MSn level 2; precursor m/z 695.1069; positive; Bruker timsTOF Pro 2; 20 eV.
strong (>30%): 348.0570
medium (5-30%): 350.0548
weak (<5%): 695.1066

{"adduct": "[2M+H]+", "formula": "C16H14ClN3O2S"}
